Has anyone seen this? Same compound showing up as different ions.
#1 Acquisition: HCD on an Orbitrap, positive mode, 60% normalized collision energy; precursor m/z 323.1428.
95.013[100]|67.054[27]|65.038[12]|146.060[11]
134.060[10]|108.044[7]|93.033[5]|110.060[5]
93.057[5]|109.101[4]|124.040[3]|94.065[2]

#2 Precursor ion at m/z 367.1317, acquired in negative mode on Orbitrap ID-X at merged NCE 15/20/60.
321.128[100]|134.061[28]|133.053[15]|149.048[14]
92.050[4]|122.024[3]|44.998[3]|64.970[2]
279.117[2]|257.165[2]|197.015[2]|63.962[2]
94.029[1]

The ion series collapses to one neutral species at 322.1355 from 323.1428 as [M+H]+; 322.1335 from 367.1317 as [M+HCOO]-.
Formula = C16H22N2O3S
Fragments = from the [M+H]+ precursor, 134.060 C8H8NO+, 109.101 C8H13+, 93.057 C6H7N+, 67.054 C5H7+, 65.038 C5H5+
Smiles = c1cc(NC(C)=O)ccc1S(=O)(=O)NCC1CC2CCC1C2
